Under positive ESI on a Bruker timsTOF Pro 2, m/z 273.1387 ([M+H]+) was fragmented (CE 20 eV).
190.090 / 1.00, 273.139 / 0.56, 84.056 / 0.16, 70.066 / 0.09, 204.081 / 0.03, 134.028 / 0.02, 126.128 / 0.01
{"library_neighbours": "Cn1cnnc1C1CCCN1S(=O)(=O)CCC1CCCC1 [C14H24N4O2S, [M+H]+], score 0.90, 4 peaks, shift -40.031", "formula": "C11H20N4O2S", "fragments": "190.090 C8H16NO2S+; 84.056 C3H6N3+; 70.066 C4H8N+", "groups": "sulfonamide, pyrrolidine", "smiles": "CC(C)CS(=O)(=O)N1CCCC1c1nncn1C"}
